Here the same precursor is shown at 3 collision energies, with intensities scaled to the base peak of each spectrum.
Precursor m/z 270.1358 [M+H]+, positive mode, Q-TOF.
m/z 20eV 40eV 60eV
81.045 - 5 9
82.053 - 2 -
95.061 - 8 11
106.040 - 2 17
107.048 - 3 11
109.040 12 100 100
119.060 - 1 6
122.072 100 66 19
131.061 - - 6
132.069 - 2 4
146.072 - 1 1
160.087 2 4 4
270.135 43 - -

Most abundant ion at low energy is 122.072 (C6H8N3+); at high energy it is 109.040 (C5H5N2O+).
Fragments: 122.072 C6H8N3+, 109.040 C5H5N2O+, 106.040 C5H4N3+
Formula: C14H15N5O
Smiles: CN(C(=O)c1ccnn1C)c1nc2ccccc2n1C
